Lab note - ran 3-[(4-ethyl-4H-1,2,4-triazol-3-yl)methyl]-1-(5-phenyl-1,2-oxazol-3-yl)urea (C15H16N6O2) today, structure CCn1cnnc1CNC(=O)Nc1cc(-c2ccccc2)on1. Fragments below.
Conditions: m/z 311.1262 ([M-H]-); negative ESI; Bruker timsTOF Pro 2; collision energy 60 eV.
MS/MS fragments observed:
peak_mz: [145.0549,144.0454,126.0355,103.0329,102.0345,65.9969]
rel: [26,999,115,21,471,32]
assignment: [null,"C9H6NO-","C9H4N-",null,null,"C3NO-"]
